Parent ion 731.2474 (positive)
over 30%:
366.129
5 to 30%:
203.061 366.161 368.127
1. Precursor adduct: [2M+H]+
2. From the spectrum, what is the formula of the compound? C17H20FN3O3S
3. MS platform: Bruker timsTOF Pro 2
4. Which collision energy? 40 eV
5. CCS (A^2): 245.6
